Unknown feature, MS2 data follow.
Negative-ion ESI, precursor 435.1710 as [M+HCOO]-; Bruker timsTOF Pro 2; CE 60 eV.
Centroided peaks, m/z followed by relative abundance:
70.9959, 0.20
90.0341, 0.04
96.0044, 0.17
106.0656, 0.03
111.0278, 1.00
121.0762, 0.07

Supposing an [M+HCOO]- ion, M works out to 435.1710 - 44.9982 = 390.1728 Da.
Elemental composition C19H26N4O3S (+0.6 ppm, RDBE 9), picked from 106 formulas within 10 ppm.
Identify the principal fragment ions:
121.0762 C7H9N2-, loss of C13H18N2O5S
111.0278 C6H7S-, loss of C14H20N4O5
106.0656 C7H8N-, loss of C13H19N3O5S
96.0044 C5H4S-, loss of C15H23N4O5
90.0341 C6H4N-, loss of C14H23N3O5S
Assign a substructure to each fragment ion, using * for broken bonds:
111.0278 *c1csc(C)c1C
Output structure COCCN1C(=O)CC(CNC(=O)c2csc(C)c2C)C1c1cnn(C)c1, formula C19H26N4O3S.
